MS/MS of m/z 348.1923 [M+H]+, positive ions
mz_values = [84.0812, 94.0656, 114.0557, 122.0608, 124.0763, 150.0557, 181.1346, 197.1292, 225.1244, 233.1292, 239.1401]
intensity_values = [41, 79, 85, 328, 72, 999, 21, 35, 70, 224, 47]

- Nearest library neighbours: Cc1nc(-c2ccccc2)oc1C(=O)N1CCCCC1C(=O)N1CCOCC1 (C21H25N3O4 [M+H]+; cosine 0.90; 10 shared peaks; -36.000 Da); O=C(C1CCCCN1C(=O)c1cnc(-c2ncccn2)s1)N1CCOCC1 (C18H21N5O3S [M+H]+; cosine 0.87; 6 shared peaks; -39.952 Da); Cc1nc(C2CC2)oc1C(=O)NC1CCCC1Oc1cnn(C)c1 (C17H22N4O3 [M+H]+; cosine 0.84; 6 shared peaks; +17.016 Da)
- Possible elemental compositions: C18H25N3O4 (+1.5 ppm), C19H26FN3S (+5.4 ppm), C16H24F3N3O2 (+8.5 ppm); 35 CHNOPSFCl formulas within 10 ppm
- Which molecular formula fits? C18H25N3O4
- Identify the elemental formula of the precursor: C18H26N3O4+
- Structure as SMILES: C(=O)(c1oc(C2CC2)nc1C)N1CCCCC1C(=O)N1CCOCC1
- Which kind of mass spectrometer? Bruker timsTOF Pro 2
- Which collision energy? 40 eV
- CCS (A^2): 189.7
